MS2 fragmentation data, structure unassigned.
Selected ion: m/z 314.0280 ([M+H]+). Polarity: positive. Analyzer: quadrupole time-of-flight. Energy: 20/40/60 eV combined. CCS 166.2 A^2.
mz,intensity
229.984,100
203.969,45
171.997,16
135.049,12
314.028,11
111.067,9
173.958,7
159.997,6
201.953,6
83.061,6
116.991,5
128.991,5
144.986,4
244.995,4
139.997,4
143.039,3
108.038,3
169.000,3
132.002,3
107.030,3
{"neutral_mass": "313.0200", "precursor_ion": "C11H10ClFN5OS+", "fragments": "229.984 C9H6ClFNOS+; 203.969 C7H4ClFNOS+; 173.958 C6H2ClFNS+", "formula": "C11H9ClFN5OS", "rdbe": "9", "groups": "thioether; benzene ring; aryl fluoride; aryl chloride", "smiles": "CC(Sc1nc2cc(F)cc(Cl)c2o1)c1nnnn1C"}
